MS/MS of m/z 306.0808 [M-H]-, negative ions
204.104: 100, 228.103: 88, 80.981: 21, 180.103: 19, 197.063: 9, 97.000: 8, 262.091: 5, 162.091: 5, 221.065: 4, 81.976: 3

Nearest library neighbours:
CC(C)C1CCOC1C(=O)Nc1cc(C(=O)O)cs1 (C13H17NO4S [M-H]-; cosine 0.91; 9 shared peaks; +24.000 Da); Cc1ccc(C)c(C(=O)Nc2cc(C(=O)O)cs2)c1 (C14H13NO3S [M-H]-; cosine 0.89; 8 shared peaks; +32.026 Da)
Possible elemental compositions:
C15H17NO4S (+0.8 ppm), C17H19Cl2N (-4.5 ppm), C13H16F3NO2S (+8.8 ppm), C11H19ClN3O3P (+9.2 ppm); 47 CHNOPSFCl formulas within 10 ppm
Provide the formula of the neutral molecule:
C15H17NO4S
Product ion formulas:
262.091 C14H16NO2S-; 180.103 C10H14NO2-; 162.091 C10H12NO-; 97.000 C4H3NS-; 80.981 C4HS-
Proposed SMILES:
O=C(O)c1csc(NC(=O)C23CC4CC(CC(C4)O2)C3)c1
Instrument:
Bruker timsTOF Pro 2
Energy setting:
60 eV
CCS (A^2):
175.1
